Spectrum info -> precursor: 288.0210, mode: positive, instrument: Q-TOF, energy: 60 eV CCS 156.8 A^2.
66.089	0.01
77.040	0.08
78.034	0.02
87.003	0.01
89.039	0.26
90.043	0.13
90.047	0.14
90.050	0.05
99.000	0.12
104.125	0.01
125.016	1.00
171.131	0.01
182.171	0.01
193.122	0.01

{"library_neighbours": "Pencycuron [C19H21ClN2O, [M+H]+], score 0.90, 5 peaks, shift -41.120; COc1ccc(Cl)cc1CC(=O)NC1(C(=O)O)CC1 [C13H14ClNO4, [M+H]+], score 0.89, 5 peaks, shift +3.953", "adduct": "[M+H]+", "formula": "C10H10ClN3O3S", "fragments": "125.016 C7H6Cl+; 90.047 C7H6+; 89.039 C7H5+; 77.040 C6H5+", "groups": "sulfone; benzene ring; aryl chloride", "smiles": "S(=O)(=O)(Cc1ccc(Cl)cc1)c1nnc(O)n1C"}
